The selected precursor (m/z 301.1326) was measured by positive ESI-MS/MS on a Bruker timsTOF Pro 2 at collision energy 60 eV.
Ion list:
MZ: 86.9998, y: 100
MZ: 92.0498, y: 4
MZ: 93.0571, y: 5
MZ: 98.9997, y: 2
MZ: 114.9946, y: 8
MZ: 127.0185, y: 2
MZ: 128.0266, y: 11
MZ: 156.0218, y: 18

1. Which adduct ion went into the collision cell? [M+H]+
2. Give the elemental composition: C14H21ClN2O3
3. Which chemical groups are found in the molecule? alcohol; methoxy; tertiary amine; pyridine; piperidine; aryl chloride
4. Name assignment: {1-[(5-chloro-6-methoxypyridin-3-yl)methyl]-3-methoxypiperidin-3-yl}methanol
5. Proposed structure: COc1ncc(CN2CCCC(CO)(OC)C2)cc1Cl
